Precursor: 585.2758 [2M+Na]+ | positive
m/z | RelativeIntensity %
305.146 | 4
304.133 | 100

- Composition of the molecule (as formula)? C15H20FNO3
- MS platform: Bruker timsTOF Pro 2
- Which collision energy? 20 eV
- Collision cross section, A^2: 215.7
